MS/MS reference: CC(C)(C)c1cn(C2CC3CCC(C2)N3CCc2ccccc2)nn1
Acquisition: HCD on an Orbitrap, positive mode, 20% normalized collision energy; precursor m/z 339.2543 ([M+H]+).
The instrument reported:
124.1119: 4 C8H14N+; 214.1592: 59 C15H20N+; 311.2484: 4; 339.2543: 100 C21H31N4+
